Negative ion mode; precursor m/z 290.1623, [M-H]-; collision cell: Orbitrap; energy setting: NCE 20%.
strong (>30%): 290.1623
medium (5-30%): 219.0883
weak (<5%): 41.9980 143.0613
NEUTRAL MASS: 291.1695
CANDIDATE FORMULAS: C14H21N5O2 (+0.2 ppm), C9H22ClN9 (+3.1 ppm), C11H22FN5O3 (-3.7 ppm), C9H21F4N5O (+4.6 ppm), C13H25NO6 (+4.8 ppm); 6 CHNOPSFCl formulas within 5 ppm
FORMULA: C14H21N5O2
DIAGNOSTIC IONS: 41.9980 = cyanate
SMILES: CN(C)C(=O)c1cc(NC(=O)N2CC(N(C)C)C2)ccn1
